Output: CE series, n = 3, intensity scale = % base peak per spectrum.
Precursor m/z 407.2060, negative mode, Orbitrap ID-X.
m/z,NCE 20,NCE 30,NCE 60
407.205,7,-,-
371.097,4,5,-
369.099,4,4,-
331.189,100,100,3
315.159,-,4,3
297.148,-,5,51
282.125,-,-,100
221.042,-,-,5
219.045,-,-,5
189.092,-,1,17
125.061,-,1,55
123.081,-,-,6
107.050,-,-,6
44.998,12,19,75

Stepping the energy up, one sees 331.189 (C20H27O4-) lose its lead to 282.125 (C18H18O3-).
What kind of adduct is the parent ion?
[M+HCOO]-
Assigned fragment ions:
331.189 C20H27O4-, 297.148 C19H21O3-, 282.125 C18H18O3-, 189.092 C12H13O2-, 125.061 C7H9O2-
Give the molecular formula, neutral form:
C21H30O5
Compound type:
Steroids and steroid derivatives / Hydroxysteroids
Proposed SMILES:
CC12CCC(=O)C=C1CCC1C2C(O)CC2(C)C1CCC2(O)C(=O)CO
Which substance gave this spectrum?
hydrocortisone
